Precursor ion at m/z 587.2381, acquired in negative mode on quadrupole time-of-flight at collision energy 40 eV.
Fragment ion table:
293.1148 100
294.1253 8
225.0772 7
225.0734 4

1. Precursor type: [2M-H]-
2. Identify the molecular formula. C15H14N6O
3. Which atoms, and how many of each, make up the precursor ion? C30H27N12O2-
4. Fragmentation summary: 293.1148 C15H13N6O-, 225.0772 C12H9N4O-
5. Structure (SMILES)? O=C(Nc1cccc(-c2nc(C3CC3)n[nH]2)c1)c1cn[nH]c1
